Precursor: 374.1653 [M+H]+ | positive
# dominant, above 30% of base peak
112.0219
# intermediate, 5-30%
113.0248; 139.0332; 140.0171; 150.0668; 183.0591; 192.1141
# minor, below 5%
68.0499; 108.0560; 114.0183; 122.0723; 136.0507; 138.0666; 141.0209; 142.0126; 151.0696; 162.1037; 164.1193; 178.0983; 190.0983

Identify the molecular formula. C18H23N5O2S. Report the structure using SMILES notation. c1(C(=O)N2CCOC(c3ccnc(N4CCCC4)n3)C2)cnc(CC)s1. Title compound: 4-(2-ethyl-1,3-thiazole-5-carbonyl)-2-[2-(pyrrolidin-1-yl)pyrimidin-4-yl]morpholine. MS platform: Bruker timsTOF Pro 2. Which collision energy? 60 eV. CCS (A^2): 192.7.
